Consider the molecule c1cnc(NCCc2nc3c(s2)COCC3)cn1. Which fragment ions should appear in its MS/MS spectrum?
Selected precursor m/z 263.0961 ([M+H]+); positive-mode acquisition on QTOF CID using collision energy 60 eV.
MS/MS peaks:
m/z 138.038=100  85.011=9  70.996=6  79.030=5  111.027=4  126.038=4  108.056=4  97.011=3
